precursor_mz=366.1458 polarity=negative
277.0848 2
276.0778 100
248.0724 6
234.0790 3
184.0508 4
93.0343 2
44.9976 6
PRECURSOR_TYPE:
[M+HCOO]-
Mass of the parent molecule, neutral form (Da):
321.1477
Give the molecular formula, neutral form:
C19H19N3O2
Suggested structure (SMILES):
CC(C)Oc1ccc(C(=O)Nc2cccc(-c3ccn[nH]3)c2)cc1
Instrument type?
Orbitrap ID-X
Collision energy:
NCE 60%
